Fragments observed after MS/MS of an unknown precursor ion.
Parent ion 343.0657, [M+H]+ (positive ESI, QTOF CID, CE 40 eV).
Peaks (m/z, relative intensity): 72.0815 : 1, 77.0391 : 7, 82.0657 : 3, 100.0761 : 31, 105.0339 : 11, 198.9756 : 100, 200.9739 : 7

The [M+H]+ assignment implies a neutral mass of 343.0657 - 1.0073 = 342.0584 Da.
Elemental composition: C14H19BrN2O3, +1.5 ppm, RDBE 6.
Can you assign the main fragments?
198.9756 C8H8BrO+, loss of C6H12N2O2
105.0339 C7H5O+, loss of C7H15BrN2O2
100.0761 C5H10NO+, loss of C9H10BrNO2
82.0657 C5H8N+, loss of C9H12BrNO3
77.0391 C6H5+, loss of C8H15BrN2O3; phenyl
Substructures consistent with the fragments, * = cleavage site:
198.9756 *Cc1ccc(OC)c(Br)c1
105.0339 *c1ccc(OC)c(*)c1
100.0761 *C1NCCOC1C
On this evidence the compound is (2R,3S)-N-[(3-bromo-4-methoxyphenyl)methyl]-2-methylmorpholine-3-carboxamide (C14H19BrN2O3), SMILES COc1ccc(CNC(=O)C2NCCOC2C)cc1Br.
